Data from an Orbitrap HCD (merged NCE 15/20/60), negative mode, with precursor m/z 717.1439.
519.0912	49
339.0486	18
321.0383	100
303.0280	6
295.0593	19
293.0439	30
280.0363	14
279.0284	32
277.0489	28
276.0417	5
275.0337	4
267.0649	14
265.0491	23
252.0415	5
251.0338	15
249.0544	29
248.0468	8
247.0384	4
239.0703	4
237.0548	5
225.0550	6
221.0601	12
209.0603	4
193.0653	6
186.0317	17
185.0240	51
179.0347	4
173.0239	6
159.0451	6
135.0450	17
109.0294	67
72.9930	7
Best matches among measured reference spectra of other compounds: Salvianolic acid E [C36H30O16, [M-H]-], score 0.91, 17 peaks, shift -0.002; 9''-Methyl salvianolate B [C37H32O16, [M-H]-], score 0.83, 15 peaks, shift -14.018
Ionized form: [M-H]-
MolecularFormula: C36H30O16
NPClassifier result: Shikimates and Phenylpropanoids > Lignans > Neolignans
Identify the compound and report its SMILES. O=C(C=Cc1ccc(O)c2c1C(C(=O)OC(Cc1ccc(O)c(O)c1)C(=O)O)C(c1ccc(O)c(O)c1)O2)OC(Cc1ccc(O)c(O)c1)C(=O)O
Which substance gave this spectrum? Salvianolic acid B
